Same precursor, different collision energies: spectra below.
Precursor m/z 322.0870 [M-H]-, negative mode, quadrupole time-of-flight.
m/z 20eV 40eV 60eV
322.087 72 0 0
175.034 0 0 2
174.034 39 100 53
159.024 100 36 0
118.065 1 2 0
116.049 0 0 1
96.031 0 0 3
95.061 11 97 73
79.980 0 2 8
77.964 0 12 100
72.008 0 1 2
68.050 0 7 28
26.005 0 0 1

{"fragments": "174.034 C5H8N3O2S-, 95.061 C5H7N2-, 77.964 NO2S-", "formula": "C14H17N3O4S", "smiles": "Cc1cnn(C)c1S(=O)(=O)NC(Cc1ccccc1)C(=O)O"}
